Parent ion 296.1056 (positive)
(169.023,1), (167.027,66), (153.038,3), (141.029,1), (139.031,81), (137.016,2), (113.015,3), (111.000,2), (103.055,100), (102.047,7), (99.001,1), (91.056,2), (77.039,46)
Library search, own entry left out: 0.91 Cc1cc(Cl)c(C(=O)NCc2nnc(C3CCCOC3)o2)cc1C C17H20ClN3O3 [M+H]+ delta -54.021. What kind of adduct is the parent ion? [M+H]+. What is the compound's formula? C15H18ClNO3. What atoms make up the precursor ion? C15H19ClNO3+. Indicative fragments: 77.039 = phenyl. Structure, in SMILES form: c1c(C)c(C)cc(C(=O)N2CCCC2CC(=O)O)c1Cl. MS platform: Bruker timsTOF Pro 2. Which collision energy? 60 eV. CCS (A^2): 163.9.
